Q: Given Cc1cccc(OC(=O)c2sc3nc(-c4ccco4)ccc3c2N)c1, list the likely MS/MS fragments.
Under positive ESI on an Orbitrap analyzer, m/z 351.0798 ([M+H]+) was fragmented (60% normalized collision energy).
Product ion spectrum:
          m/z интенсивность
      215.027          1000
      187.032           171
      243.022           149
      143.060           117
      188.016            66
      160.021            59
      171.055            56
      155.060            42
